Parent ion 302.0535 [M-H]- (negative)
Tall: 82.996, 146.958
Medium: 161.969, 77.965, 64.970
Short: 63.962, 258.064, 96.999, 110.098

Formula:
C12H17NO4S2
For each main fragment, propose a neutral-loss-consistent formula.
161.969 C4H4NO2S2-; 146.958 C4H3O2S2-; 82.996 C4H3S-
Rings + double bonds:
5
Translate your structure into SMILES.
c1ccsc1S(=O)(=O)N1CCC(C(=O)O)(C(C)C)C1
MS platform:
Orbitrap ID-X
Energy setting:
NCE 60%
